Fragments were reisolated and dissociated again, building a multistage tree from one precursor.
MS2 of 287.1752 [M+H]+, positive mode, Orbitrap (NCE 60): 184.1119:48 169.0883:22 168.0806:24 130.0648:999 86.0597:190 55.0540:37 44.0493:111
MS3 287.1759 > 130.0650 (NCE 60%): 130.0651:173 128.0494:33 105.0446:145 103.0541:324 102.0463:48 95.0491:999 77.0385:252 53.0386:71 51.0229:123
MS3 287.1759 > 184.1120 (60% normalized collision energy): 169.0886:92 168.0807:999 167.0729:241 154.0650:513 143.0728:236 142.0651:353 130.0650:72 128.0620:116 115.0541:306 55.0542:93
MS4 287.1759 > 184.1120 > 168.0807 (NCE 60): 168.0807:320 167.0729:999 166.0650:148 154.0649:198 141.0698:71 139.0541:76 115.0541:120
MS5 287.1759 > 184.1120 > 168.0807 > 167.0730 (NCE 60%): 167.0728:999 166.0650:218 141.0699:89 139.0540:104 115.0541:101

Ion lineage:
C17H23N2O2+ -(C8H15NO2)-> C9H8N+
1. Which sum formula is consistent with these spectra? C17H22N2O2
2. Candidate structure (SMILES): C=C(C)COCCNC(=O)CCc1c[nH]c2ccccc12
